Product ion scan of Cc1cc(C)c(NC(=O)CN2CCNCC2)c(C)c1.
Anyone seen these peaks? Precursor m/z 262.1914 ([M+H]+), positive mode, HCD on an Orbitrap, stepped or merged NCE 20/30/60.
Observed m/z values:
productMz <- c(42.0337, 44.0493, 56.0493, 70.0648, 84.0679, 99.0914, 262.1916)
int <- c(2, 5, 23, 28, 5, 100, 37)
